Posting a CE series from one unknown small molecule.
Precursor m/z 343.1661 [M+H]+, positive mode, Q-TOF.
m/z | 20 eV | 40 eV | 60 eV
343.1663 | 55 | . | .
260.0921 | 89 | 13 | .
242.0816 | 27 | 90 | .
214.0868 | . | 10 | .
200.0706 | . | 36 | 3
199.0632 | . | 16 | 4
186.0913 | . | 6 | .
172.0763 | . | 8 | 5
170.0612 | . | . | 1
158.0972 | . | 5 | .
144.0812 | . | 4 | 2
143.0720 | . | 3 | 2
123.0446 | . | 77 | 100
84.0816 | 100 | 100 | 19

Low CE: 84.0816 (C5H10N+) most intense. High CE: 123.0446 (C7H7O2+) most intense.
FRAGMENTS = 260.0921 C14H14NO4+; 242.0816 C14H12NO3+; 200.0706 C12H10NO2+; 199.0632 C12H9NO2+; 123.0446 C7H7O2+; 84.0816 C5H10N+
FORMULA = C19H22N2O4
SMILES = Cc1cc(C)c(C(=O)Nc2cccc(C(=O)OC3CCNCC3)c2)o1
